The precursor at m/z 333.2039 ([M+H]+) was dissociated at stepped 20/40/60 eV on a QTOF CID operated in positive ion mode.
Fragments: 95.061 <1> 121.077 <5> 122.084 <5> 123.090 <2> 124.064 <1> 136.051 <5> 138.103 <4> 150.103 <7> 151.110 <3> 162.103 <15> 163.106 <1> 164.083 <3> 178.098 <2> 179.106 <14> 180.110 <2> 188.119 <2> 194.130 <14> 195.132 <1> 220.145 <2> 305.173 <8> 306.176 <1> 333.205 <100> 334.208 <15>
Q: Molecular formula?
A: C16H24N6O2
Q: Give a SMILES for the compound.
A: C(C)n1c(C2CC(OC)CN2c2cc(C)nc(CC)n2)n[nH]c1=O
